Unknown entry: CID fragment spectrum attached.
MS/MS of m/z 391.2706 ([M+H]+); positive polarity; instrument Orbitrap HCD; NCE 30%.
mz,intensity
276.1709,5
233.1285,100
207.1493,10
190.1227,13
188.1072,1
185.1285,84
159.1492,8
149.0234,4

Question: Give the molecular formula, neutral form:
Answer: C21H34N4O3
Question: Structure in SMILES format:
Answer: COc1ccccc1N1CCC(NC(=O)NCCN2CCOC(C)(C)C2)CC1
